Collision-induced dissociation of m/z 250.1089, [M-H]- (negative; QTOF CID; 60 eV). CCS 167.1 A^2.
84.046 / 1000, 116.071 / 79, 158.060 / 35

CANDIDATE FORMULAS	C13H17NO4 (+1.7 ppm), C10H18FNO5 (-2.9 ppm), C14H13N5 (-3.7 ppm), C11H22FNS2 (-6.3 ppm); 9 CHNOPSFCl formulas within 10 ppm
FORMULA	C13H17NO4
PRECURSOR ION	C13H16NO4-
SMILES	COC(C)(C)C(=O)NCc1cccc(C(=O)O)c1
